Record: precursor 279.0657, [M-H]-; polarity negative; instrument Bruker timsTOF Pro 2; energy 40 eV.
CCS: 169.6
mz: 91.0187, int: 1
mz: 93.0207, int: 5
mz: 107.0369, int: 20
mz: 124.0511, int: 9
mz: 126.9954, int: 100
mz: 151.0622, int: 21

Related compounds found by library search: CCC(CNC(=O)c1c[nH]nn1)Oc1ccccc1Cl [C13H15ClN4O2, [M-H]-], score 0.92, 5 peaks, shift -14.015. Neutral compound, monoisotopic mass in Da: 280.0727. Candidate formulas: C12H13ClN4O2 (+1.0 ppm), C12H12F4O3 (+2.6 ppm), C12H21ClOS2 (+2.6 ppm), C9H17Cl2F3N2 (+3.2 ppm); 44 CHNOPSFCl formulas within 10 ppm. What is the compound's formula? C12H13ClN4O2. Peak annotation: 151.0622 C6H7N4O-, 126.9954 C6H4ClO-, 107.0369 C4H3N4-. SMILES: n1nc(C(=O)NCC(C)Oc2ccc(Cl)cc2)c[nH]1.
